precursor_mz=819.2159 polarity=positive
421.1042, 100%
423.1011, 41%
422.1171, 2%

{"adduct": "[2M+Na]+", "formula": "C20H19ClN4O3", "precursor_ion": "C40H38Cl2N8NaO6+", "instrument": "Bruker timsTOF Pro 2", "collision_energy": "stepped 20/40/60 eV", "ccs": "267.2"}
